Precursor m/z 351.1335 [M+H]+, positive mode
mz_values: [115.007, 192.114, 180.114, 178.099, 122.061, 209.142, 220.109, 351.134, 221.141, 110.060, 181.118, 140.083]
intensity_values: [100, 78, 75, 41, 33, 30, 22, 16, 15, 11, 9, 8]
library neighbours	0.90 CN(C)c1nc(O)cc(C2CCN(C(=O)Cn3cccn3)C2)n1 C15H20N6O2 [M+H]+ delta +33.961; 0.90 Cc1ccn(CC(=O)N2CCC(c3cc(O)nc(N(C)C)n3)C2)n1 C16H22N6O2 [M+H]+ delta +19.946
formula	C15H19ClN6O2
fragments	221.141 C11H17N4O+, 220.109 C11H14N3O2+, 140.083 C6H10N3O+, 115.007 C4H4ClN2+, 110.060 C6H8NO+
smiles	CN(C)c1nc(O)cc(C2CCN(C(=O)Cn3cc(Cl)cn3)C2)n1
instrument	Bruker timsTOF Pro 2
collision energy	40 eV
ccs	171.8
